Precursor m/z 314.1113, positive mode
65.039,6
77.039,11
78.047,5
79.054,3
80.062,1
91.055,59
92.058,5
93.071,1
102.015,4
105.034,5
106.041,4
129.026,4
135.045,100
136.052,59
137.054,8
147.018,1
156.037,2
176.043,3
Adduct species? [M+H]+. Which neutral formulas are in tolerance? C14H14F3N3O2 (+0.7 ppm), C11H15F4N3O3 (-3.0 ppm), C8H16F5N3O4 (-6.6 ppm); 46 CHNOPSFCl formulas within 10 ppm. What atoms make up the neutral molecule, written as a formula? C14H14F3N3O2. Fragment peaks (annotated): 135.045 C8H7O2+; 91.055 C7H7+; 77.039 C6H5+. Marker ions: 91.055 = benzyl/tropylium; 77.039 = phenyl. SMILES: COc1cccc(CNc2nccc(C(F)(F)F)n2)c1OC. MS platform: Bruker timsTOF Pro 2. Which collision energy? 60 eV. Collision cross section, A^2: 166.1.
